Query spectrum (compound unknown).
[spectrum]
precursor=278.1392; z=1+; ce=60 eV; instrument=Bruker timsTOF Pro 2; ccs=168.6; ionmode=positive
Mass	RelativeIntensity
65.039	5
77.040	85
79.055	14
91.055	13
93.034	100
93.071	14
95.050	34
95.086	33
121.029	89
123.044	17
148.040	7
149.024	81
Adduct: [M+H]+
Formula: C15H19NO4
Smiles: O=C(NC1CCC(CO)CC1)c1ccc2c(c1)OCO2
